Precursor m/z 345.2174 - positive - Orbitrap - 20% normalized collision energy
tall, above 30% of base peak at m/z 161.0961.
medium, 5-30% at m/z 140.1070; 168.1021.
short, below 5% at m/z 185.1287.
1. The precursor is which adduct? [M+H]+
2. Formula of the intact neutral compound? C20H28N2O3
3. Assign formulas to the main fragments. 168.1021 C9H14NO2+; 161.0961 C11H13O+; 140.1070 C8H14NO+
4. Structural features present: amide, benzene ring
5. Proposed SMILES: CCc1cccc2c1OCCC2NC(=O)C1(NC(C)=O)CCCCC1
